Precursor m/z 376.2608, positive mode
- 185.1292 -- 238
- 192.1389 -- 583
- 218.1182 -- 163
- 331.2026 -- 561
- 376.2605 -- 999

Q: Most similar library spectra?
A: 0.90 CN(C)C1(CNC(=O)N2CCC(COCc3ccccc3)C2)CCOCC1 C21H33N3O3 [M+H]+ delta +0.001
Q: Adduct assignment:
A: [M+H]+
Q: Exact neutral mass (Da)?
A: 375.2522
Q: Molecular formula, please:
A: C21H33N3O3
Q: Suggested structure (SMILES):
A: COc1ccccc1CC1CCCN1C(=O)NCC1(N(C)C)CCOCC1
Q: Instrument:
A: Bruker timsTOF Pro 2
Q: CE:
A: 20 eV
